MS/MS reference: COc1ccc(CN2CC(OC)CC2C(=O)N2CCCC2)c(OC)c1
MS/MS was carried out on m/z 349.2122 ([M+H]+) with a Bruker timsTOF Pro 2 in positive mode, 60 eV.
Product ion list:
121.0657;1.00
91.0556;0.45
151.0765;0.28
77.0402;0.18
106.0426;0.07
CCS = 179.9
